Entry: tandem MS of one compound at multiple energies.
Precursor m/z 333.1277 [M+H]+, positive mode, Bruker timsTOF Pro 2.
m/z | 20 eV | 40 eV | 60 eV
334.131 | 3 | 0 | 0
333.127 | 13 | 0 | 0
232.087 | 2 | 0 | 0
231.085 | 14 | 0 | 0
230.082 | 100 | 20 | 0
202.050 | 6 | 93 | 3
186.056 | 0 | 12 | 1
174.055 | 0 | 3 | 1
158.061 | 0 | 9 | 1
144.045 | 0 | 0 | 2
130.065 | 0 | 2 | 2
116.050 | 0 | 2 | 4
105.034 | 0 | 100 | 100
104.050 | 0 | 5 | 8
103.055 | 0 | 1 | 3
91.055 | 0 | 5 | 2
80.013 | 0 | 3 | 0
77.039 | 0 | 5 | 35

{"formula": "C17H20N2O3S", "smiles": "CCOC(=O)c1nc(-c2ccccc2)oc1CN1CCSCC1"}
